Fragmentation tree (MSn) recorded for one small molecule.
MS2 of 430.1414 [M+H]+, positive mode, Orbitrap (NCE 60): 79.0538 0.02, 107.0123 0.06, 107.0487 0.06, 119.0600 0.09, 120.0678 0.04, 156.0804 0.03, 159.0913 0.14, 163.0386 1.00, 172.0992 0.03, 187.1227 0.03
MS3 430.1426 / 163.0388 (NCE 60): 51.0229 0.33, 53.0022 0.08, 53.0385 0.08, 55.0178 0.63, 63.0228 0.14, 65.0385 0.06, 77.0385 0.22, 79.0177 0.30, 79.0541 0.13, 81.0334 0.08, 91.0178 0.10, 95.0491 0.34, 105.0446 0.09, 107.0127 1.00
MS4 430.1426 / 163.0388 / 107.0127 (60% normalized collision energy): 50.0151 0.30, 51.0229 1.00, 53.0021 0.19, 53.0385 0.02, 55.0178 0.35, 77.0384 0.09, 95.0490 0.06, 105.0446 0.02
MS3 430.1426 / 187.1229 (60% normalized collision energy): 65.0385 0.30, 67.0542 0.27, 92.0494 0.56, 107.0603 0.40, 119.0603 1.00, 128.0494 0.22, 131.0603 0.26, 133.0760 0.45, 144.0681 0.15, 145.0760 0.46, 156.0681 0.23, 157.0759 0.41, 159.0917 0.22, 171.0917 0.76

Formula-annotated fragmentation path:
C21H24N3O5S+, minus C12H17N3O2S gives C9H7O3+, minus C3H4O gives C6H3O2+
C21H24N3O5S+, minus C9H9NO5S gives C12H15N2+
{"formula": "C21H23N3O5S", "smiles": "CN1c2ccccc2N(C2CCN(C(=O)c3cccc4c3OCCO4)CC2)S1(=O)=O"}
